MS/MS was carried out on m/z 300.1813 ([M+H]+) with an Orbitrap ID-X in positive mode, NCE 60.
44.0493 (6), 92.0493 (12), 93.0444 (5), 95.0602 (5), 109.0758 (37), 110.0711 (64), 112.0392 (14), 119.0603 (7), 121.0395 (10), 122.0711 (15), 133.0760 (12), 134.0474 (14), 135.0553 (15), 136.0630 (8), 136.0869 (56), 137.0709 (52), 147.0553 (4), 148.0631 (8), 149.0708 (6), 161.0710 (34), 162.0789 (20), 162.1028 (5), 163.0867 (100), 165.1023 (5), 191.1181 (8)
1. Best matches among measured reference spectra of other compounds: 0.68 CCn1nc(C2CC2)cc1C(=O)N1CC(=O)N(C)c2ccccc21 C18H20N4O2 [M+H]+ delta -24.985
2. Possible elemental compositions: C16H29NS2 (-0.4 ppm), C12H26FNO6 (-1.3 ppm), C16H21N5O (-2.0 ppm), C15H25NO5 (+2.5 ppm), C13H27F2NO2S (+3.2 ppm); 8 CHNOPSFCl formulas within 5 ppm
3. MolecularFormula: C16H21N5O
4. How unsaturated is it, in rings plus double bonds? 9
5. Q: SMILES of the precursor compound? CCOc1cccnc1N1CCN(c2cc(C)ncn2)CC1
